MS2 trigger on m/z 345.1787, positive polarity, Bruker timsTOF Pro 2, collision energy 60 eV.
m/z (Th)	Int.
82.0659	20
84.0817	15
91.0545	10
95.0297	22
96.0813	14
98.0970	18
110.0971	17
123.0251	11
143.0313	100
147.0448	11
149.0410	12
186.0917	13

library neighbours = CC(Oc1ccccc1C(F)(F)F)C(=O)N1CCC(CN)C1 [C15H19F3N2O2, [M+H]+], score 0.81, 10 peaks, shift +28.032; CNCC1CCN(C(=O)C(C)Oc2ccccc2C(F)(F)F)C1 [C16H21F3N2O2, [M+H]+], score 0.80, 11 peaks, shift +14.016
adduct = [M+H]+
formula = C17H23F3N2O2
fragments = 110.0971 C7H12N+, 98.0970 C6H12N+, 82.0659 C5H8N+
diagnostic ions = 84.0817 = tetrahydropyridinium (piperidine type)
smiles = c1(OC(C)C(=O)N2CCCC(CNC)C2)ccccc1C(F)(F)F
